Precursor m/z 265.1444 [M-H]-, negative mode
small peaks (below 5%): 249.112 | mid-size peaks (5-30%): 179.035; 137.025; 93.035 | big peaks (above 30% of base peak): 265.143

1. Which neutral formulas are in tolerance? C15H22O4 (-0.5 ppm), C9H23N4O3P (+3.4 ppm), C16H23FS (+4.6 ppm); 7 CHNOPSFCl formulas within 5 ppm
2. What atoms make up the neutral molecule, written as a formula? C15H22O4
3. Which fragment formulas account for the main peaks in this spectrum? 179.035 C9H7O4-, 137.025 C7H5O3-, 93.035 C6H5O-
4. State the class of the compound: Prenol lipids / Sesquiterpenoids
5. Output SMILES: CC(O)(CCCC(C)C)c1ccc(C(=O)O)cc1O
6. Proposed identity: S-Sydonic acid
7. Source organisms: Aspergillus sydowii, Penicillium expansum, Penicillium aculeatum
8. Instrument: Orbitrap ID-X
9. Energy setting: NCE 20
